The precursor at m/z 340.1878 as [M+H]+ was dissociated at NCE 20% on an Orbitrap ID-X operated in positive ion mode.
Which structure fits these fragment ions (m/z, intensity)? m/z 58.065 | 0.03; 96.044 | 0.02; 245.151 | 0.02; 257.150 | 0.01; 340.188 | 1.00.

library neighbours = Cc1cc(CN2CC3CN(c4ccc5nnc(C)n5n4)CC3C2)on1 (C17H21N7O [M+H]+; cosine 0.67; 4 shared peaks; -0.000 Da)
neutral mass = 339.1808
formula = C17H21N7O
fragments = 58.065 C3H8N+
smiles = Cc1cc(CN2CC3CN(c4ncnc5c4ncn5C)CC3C2)on1
name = 9-methyl-6-{5-[(3-methyl-1,2-oxazol-5-yl)methyl]-octahydropyrrolo[3,4-c]pyrrol-2-yl}-9H-purine
